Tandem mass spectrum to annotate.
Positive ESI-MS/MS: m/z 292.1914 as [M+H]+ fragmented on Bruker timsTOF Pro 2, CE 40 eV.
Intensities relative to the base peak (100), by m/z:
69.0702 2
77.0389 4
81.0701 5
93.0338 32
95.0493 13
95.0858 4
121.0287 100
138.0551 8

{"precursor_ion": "C17H26NO3+", "fragments": "121.0287 C7H5O2+; 95.0493 C6H7O+; 93.0338 C6H5O+", "diagnostic_ions": "77.0389 = phenyl", "formula": "C17H25NO3", "rdbe": "6", "groups": "amide, phenol, benzene ring", "smiles": "CC(C)(CNC(=O)c1cccc(O)c1)CC1CCOCC1"}
